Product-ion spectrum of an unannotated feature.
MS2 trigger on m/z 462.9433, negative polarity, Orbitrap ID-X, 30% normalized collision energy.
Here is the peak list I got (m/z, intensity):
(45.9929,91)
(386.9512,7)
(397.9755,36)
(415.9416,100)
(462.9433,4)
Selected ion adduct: [M-H]-. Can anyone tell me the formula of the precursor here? C13H3Cl2F6N4O4-. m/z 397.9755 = C13H3ClF6N3O3-. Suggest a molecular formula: C13H4Cl2F6N4O4. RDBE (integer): 10. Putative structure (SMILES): O=[N+]([O-])c1cc(C(F)(F)F)c(Cl)c([N+](=O)[O-])c1Nc1ncc(C(F)(F)F)cc1Cl. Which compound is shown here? Fluazinam.
